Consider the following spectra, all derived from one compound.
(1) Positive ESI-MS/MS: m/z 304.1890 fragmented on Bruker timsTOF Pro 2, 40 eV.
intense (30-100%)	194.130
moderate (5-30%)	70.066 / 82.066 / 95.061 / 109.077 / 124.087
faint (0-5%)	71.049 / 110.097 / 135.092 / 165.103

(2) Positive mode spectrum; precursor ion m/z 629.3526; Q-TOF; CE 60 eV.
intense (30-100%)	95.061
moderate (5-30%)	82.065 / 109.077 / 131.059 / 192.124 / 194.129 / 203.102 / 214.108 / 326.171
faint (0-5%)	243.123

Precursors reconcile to 303.1817 from 304.1890 as [M+H]+, 303.1817 from 629.3526 as [2M+Na]+.
formula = C14H21N7O
fragments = from the [M+H]+ precursor, 194.130 C10H16N3O+, 124.087 C6H10N3+, 109.077 C6H9N2+, 95.061 C5H7N2+, 70.066 C4H8N+
smiles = CC(C)c1nc(C2CCCN2Cc2nnnn2C2CC2)no1
